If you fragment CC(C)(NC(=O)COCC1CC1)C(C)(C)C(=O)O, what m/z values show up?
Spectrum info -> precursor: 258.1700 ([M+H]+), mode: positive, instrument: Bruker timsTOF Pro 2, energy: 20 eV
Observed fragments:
<peaks>
mz 76.039; I 100; ion C2H6NO2+,
mz 186.114; I 87; ion C9H16NO3+,
mz 130.087; I 64; ion C6H12NO2+,
mz 116.071; I 58; ion C5H10NO2+,
mz 258.170; I 57; ion C13H24NO4+,
mz 204.122; I 36,
mz 170.119; I 34; ion C9H16NO2+
</peaks>
